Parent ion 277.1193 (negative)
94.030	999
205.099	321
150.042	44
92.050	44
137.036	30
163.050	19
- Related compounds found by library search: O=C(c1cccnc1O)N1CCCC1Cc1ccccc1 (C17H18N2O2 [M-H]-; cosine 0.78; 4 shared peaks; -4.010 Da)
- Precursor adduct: [M-H]-
- Monoisotopic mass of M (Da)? 278.1267
- Which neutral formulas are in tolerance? C14H18N2O4 (-0.3 ppm), C11H19FN2O5 (-4.4 ppm), C15H14N6 (-5.1 ppm); 19 CHNOPSFCl formulas within 10 ppm
- Chemical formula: C14H18N2O4
- Which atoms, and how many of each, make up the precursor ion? C14H17N2O4-
- Molecular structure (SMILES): c1(C(=O)N2CCCC(C(=O)O)C2)cccnc1OCC
- Instrument: Bruker timsTOF Pro 2
- Collision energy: 40 eV
- Collision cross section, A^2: 167.9
